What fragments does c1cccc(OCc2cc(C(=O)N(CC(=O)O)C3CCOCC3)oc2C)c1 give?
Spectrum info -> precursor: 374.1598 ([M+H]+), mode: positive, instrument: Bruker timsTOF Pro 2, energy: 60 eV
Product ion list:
strong (>30%): 94.042 [C6H6O+]
medium (5-30%): 121.029 [C7H5O2+] 122.036 [C7H6O2+]
weak (<5%): 65.038 [C5H5+] 66.046 [C5H6+] 115.054 117.070 127.055 [C10H7+] 128.063 [C10H8+] 215.071 [C13H11O3+]
Ion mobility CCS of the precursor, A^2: 190.9
